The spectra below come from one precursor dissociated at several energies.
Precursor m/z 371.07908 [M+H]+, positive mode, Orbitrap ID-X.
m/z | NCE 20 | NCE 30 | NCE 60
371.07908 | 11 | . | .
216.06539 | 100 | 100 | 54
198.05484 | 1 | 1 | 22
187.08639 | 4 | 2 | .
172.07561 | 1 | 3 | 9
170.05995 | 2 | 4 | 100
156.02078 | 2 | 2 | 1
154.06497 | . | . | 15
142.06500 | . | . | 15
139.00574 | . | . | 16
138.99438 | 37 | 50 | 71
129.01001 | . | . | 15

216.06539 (C12H10NO3+) is most intense at low collision energy but is overtaken by 170.05995 (C11H8NO+) at high collision energy.
Question: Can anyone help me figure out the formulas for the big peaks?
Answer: 216.06539 C12H10NO3+; 198.05484 C12H8NO2+; 170.05995 C11H8NO+; 154.06497 C11H8N+; 142.06500 C10H8N+; 138.99438 C7H4ClO+
Question: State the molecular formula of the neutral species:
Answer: C19H15ClN2O4
Question: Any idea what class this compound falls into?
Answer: Benzenoids > Benzene and substituted derivatives > Benzoic acids and derivatives
Question: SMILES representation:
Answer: O=C(NC(Cc1cc(=O)[nH]c2ccccc12)C(=O)O)c1ccc(Cl)cc1
Question: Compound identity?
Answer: rebamipide
